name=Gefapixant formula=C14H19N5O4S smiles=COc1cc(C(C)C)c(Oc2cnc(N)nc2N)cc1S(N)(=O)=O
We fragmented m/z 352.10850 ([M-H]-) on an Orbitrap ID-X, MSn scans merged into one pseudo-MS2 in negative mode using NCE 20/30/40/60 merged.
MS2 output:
mzs = { 79.98055,123.03079,133.06542,212.06964,286.03943,287.04723,304.04987,305.05771,320.08114,321.06515,337.08396,352.10727 };
intensities = { 0.084,0.120,0.088,0.157,0.092,0.176,0.160,0.364,0.631,0.124,1.000,0.587 };
ion = ["H2NO2S-","C4H3N4O-","C9H9O-","","C12H8N5O2S-","","C12H10N5O3S-","C14H13N2O4S-","C13H14N5O3S-","C13H13N4O4S-","C13H15N5O4S-","C14H18N5O4S-"]
